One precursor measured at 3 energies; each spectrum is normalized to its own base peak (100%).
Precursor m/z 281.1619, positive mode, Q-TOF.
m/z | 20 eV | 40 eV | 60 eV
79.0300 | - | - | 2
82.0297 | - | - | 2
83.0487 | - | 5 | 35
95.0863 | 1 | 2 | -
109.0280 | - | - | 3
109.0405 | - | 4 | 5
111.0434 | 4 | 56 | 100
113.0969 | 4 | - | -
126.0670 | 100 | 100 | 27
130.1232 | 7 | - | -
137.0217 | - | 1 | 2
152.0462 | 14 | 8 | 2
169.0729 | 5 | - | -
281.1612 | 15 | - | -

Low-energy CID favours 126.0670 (C5H8N3O+), whereas high-energy CID favours 111.0434 (C6H7O2+).
Adduct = [M+H]+
Fragments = 152.0462 C6H6N3O2+, 126.0670 C5H8N3O+, 111.0434 C6H7O2+, 83.0487 C5H7O+
Formula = C13H20N4O3
Smiles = COc1cncnc1NC(=O)NC(C)C1CCOCC1
